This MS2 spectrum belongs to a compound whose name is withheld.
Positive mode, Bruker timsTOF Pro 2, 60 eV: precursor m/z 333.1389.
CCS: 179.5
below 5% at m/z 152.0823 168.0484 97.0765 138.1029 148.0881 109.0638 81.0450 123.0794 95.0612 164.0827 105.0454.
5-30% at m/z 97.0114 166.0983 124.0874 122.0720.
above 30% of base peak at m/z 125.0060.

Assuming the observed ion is [M+H]+, M is 333.1389 - 1.0073 = 332.1316 Da.
Mass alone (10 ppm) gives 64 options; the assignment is C16H20N4O2S, error +2.8 ppm, RDBE 9.
Fragment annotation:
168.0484 C8H10NOS+, loss of C8H11N3O
166.0983 C8H12N3O+, loss of C8H9NOS
152.0823 C7H10N3O+, loss of C9H11NOS
125.0060 C6H5OS+, loss of C10H16N4O
124.0874 C6H10N3+, loss of C10H11NO2S
122.0720 C6H8N3+, loss of C10H13NO2S
97.0114 C5H5S+, loss of C11H16N4O2
Proposed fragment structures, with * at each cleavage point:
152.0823 *OC(*)c1ccnc(N(C)C)n1
125.0060 *C(=O)c1cscc1C
124.0874 *c1ccnc(N(C)C)n1
122.0720 *c1ccnc(N(C)C)n1
Spectrum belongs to N,N-dimethyl-4-[4-(4-methylthiophene-3-carbonyl)morpholin-2-yl]pyrimidin-2-amine (C16H20N4O2S); structure given as N(C)(C)c1nccc(C2CN(C(=O)c3cscc3C)CCO2)n1.
